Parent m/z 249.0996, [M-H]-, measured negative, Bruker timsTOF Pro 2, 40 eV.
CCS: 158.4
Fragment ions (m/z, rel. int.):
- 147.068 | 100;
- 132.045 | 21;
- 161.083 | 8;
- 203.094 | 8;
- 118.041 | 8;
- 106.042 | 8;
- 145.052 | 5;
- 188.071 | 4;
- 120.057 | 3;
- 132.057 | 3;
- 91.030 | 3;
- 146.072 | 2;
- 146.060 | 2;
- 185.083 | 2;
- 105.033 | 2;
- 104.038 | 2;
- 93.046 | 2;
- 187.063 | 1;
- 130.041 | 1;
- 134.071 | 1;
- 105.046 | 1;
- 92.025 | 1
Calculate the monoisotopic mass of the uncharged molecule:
250.1066
Formula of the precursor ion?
C11H13N4O3-
Assign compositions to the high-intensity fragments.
203.094 C10H11N4O-, 161.083 C8H9N4-, 147.068 C7H7N4-, 145.052 C7H5N4-, 132.057 C7H6N3-, 120.057 C6H6N3-, 118.041 C6H4N3-
What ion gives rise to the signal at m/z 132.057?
C7H6N3-
Losses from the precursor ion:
CH2O2 (formic acid (or H2O + CO)) to 203.094
What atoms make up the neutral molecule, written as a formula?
C11H14N4O3
Q: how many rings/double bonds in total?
7
functional_groups:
carboxylic acid; alcohol; aniline nitrogen; pyrazole
Connectivity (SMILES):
c1c(C)nn2ccnc(NCC(C)(O)C(=O)O)c12
Putative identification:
2-hydroxy-2-methyl-3-({2-methylpyrazolo[1,5-a]pyrazin-4-yl}amino)propanoic acid
